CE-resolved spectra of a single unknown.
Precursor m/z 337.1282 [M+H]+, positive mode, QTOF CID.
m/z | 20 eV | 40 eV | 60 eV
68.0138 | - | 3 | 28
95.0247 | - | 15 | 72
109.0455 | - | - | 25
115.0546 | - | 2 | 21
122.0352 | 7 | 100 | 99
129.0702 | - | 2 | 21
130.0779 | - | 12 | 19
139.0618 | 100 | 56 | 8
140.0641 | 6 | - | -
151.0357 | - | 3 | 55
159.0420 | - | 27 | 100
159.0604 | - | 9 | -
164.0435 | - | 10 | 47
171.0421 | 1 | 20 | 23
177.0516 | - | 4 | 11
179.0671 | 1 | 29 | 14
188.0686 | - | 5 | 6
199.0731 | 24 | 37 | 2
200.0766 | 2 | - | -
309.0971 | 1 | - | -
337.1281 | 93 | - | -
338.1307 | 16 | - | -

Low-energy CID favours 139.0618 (C5H7N4O+), whereas high-energy CID favours 159.0420 (C8H6F3+).
FORMULA	C16H15F3N4O
SMILES	n1cnc(N)c(C(=O)NC2(c3cccc(C(F)(F)F)c3)CCC2)c1
NAME	4-amino-N-{1-[3-(trifluoromethyl)phenyl]cyclobutyl}pyrimidine-5-carboxamide
